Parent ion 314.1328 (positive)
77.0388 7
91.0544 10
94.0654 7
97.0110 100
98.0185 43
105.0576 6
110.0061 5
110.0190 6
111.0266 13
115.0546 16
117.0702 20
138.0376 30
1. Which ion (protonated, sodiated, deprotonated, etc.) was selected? [M+H]+
2. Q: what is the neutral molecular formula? C17H19N3OS
3. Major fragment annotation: 138.0376 C7H8NS+; 117.0702 C9H9+; 115.0546 C9H7+
4. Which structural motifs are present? urea, benzene ring, thiazole
5. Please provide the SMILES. c1(CNC(=O)NC2Cc3ccccc3C2)nc(C2CC2)cs1
6. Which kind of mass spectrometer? Bruker timsTOF Pro 2
7. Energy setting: 60 eV
8. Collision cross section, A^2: 179.5
